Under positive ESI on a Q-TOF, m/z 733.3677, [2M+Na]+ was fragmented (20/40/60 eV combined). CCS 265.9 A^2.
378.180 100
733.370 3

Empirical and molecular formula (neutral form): C20H25N3O3
